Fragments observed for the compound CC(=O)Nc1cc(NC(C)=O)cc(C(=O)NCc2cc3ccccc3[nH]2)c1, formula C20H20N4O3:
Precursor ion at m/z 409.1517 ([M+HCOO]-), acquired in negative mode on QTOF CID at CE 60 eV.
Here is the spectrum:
107.0610 | 586; 116.0506 | 89 (C8H6N-); 133.0402 | 81; 149.0720 | 999 (C8H9N2O-); 150.0671 | 507; 175.0512 | 45 (C9H7N2O2-); 191.0821 | 609 (C10H11N2O2-); 192.0778 | 608 (C9H10N3O2-)
CCS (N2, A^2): 202.7
